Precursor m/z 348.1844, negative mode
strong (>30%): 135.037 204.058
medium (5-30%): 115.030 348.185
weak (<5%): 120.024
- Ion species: [M-H]-
- Deduce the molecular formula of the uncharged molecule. C17H24FN5O2
- Proposed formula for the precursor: C17H23FN5O2-
- Fragment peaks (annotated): 204.058 C10H7FN3O-, 135.037 C7H4FN2-, 115.030 C7H3N2-
- 2D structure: CN(CCN1CCOCC1)C(=O)NCCNc1cccc(F)c1C#N
- Instrument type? Bruker timsTOF Pro 2
- Which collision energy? 20/40/60 eV combined
- Collision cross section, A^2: 181.6
